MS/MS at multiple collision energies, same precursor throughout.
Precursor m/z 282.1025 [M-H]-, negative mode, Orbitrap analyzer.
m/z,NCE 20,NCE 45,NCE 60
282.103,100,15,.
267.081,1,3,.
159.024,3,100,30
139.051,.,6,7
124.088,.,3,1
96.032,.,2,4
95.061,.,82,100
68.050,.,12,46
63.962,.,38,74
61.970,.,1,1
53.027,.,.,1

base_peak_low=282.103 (C11H16N5O2S-); base_peak_high=95.061 (C5H7N2-)
Major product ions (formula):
159.024 C5H7N2O2S-; 95.061 C5H7N2-; 63.962 O2S-
Formula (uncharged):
C11H17N5O2S
Canonical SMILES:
CCc1nn(C)cc1NS(=O)(=O)c1c(C)cnn1C
